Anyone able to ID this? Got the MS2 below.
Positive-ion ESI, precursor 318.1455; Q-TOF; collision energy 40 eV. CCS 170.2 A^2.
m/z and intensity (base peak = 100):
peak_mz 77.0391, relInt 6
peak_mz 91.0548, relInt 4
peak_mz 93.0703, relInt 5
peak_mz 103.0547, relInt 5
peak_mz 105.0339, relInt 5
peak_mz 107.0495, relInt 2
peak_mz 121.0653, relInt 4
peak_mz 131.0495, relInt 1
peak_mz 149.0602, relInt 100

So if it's [M+H]+, the molecule itself is 318.1455 - 1.0073 = 317.1382 Da.
Accurate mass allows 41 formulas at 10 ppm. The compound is C16H19N3O4 (+2.1 ppm, 9 rings plus double bonds).
Candidate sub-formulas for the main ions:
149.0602 C9H9O2+, loss of C7H11N3O2
121.0653 C8H9O+, loss of C8H11N3O3
105.0339 C7H5O+, loss of C9H15N3O3
103.0547 C8H7+, loss of C8H13N3O4
93.0703 C7H9+, loss of C9H11N3O4
91.0548 C7H7+, loss of C9H13N3O4; benzyl/tropylium
77.0391 C6H5+, loss of C10H15N3O4; phenyl
Explained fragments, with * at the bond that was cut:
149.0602 *Cc1cccc2c1OCCO2
Identified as CCN(Cc1cccc2c1OCCO2)C(=O)Nc1cc(C)on1 (molecular formula C16H19N3O4).
